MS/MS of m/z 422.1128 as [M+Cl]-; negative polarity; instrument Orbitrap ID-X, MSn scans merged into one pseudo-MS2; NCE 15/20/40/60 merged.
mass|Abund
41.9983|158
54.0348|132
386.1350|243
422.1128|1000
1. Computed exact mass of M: 387.1417
2. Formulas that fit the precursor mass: C21H26NO2PS (+3.1 ppm), C14H22ClF4N5O (-3.9 ppm), C20H22FN3O2S (+4.4 ppm), C13H30N3O4PS2 (+4.8 ppm), C13H23F2N3O8 (-5.0 ppm); 51 CHNOPSFCl formulas within 5 ppm
3. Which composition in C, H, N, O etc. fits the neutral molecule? C20H22FN3O2S
4. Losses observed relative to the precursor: ClH (hydrogen chloride) to 386.1350
5. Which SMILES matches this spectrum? Cn1nc(-c2ccc(F)cc2)cc1C(=O)NCCC(CCO)c1cccs1
